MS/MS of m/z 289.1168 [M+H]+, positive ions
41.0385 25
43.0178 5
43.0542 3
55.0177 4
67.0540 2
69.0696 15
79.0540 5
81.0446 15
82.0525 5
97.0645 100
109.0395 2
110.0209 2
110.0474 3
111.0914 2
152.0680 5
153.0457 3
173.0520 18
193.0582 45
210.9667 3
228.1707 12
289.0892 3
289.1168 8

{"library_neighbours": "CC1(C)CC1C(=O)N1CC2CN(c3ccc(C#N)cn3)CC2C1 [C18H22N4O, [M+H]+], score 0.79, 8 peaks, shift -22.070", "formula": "C13H15F3N2O2", "groups": "amide; pyridine; trifluoromethyl", "smiles": "CC1(C)CC1C(=O)Nc1cccn(CC(F)(F)F)c1=O", "instrument": "Orbitrap ID-X, MSn scans merged into one pseudo-MS2", "collision_energy": "stepped or merged NCE 15/20/40/60"}
